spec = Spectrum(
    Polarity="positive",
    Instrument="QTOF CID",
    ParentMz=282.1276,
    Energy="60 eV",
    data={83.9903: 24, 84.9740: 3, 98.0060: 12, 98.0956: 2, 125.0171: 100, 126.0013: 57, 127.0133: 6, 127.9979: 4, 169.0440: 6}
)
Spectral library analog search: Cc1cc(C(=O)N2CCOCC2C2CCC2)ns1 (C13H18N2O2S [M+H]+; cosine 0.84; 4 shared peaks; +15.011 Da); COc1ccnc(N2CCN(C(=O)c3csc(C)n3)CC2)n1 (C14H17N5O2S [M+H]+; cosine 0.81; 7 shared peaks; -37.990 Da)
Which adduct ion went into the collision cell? [M+H]+
Formula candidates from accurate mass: C11H13F2N7 (+1.0 ppm), C13H19N3O2S (+1.9 ppm), C10H17F6NO (-3.9 ppm), C11H24NO3PS (-4.0 ppm), C8H20ClN7S (+4.9 ppm); 20 CHNOPSFCl formulas within 10 ppm
Neutral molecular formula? C13H19N3O2S
What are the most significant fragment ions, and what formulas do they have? 126.0013 C5H4NOS+, 125.0171 C5H5N2S+, 83.9903 C3H2NS+
Enter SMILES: CC(=O)N1CCN(C(=O)c2csc(C)n2)C(C)(C)C1
